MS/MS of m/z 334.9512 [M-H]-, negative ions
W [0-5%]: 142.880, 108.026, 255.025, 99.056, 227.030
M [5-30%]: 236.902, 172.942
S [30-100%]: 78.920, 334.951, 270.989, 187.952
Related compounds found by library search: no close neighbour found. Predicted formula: C10H10BrFN2O3S. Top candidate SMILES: NC(=O)C1(NS(=O)(=O)c2cc(F)ccc2Br)CC1. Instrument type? Bruker timsTOF Pro 2. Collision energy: 20/40/60 eV combined. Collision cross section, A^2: 155.7.
